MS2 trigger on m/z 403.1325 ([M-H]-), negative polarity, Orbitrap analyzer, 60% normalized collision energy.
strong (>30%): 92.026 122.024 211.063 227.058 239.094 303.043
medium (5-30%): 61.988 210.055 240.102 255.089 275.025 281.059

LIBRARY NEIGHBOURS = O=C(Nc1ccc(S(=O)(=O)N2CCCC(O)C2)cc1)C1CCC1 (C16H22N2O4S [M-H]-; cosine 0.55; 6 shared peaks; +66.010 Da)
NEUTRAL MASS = 404.1406
CANDIDATE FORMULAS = C14H22F5N4O2P (-0.7 ppm), C20H24N2O5S (-2.0 ppm), C20H21FN2O6 (+3.5 ppm); 80 CHNOPSFCl formulas within 5 ppm
FORMULA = C20H24N2O5S
SMILES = CCOc1cccc(C(=O)Nc2ccc(S(=O)(=O)NCC3CCCO3)cc2)c1
NAME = 3-ethoxy-N-(4-{[(tetrahydro-2-furanylmethyl)amino]sulfonyl}phenyl)benzamide
